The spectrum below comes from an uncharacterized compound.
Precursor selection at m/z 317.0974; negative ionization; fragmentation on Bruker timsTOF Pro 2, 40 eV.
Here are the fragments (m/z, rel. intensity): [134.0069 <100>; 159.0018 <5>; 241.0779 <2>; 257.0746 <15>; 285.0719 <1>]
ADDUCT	[M-H]-
FORMULA	C16H18N2O3S
SMILES	COC(=O)C1(NC(=O)c2ccc3ncsc3c2)CCCCC1
NAME	methyl 1-(1,3-benzothiazole-6-amido)cyclohexane-1-carboxylate
